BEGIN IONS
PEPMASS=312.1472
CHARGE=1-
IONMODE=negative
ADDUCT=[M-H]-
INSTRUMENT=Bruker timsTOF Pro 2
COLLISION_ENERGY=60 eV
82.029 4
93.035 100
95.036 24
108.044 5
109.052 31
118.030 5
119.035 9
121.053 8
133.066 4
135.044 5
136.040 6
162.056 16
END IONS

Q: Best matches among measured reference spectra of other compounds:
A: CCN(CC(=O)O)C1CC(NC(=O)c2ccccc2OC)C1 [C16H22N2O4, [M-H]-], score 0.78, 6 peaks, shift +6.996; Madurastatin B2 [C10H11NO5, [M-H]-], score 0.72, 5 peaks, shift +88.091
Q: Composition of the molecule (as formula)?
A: C16H19N5O2
Q: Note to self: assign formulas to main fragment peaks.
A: 162.056 C9H8NO2-, 119.035 C5H3N4-, 109.052 C4H5N4-, 95.036 C3H3N4-, 93.035 C6H5O-
Q: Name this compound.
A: 1-[2-(prop-2-en-1-yloxy)benzoyl]-4-(1H-1,2,4-triazol-3-yl)piperazine
Q: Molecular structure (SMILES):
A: C=CCOc1ccccc1C(=O)N1CCN(c2nc[nH]n2)CC1
